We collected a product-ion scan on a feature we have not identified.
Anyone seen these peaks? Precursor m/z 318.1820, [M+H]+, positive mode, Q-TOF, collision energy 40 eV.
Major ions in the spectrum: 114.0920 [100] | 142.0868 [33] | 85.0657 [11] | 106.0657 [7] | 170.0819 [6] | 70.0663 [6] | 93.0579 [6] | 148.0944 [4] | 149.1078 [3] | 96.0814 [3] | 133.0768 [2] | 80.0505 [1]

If [M+H]+ is correct, the neutral compound is 318.1820 - 1.0073 = 317.1747 Da.
The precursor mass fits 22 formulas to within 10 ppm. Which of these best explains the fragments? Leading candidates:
C10H23N9OS +0.3 ppm, 96%
C14H24FN3O4 -1.1 ppm, 93%
C17H23N3O3 +2.5 ppm, 94%
Result: C17H23N3O3 (+2.5 ppm, RDBE 8). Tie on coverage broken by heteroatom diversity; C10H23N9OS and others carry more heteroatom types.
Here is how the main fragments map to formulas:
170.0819 C8H12NO3+, loss of C9H12N2
142.0868 C7H12NO2+, loss of C10H12N2O
114.0920 C6H12NO+, loss of C11H12N2O2
106.0657 C7H8N+, loss of C10H16N2O3
93.0579 C6H7N+, loss of C11H17N2O3
85.0657 C5H9O+, loss of C12H15N3O2
70.0663 C4H8N+, loss of C13H16N2O3
Fragment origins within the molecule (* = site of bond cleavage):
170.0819 *C(=O)CN1CCCCC(O)C1=O
142.0868 *CN1CCCCC(O)C1=O
93.0579 *Cc1ccncc1
85.0657 *CCCCC(*)O
So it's c1cnccc1CN(C(=O)CN1CCCCC(O)C1=O)C1CC1, which fits C17H23N3O3.
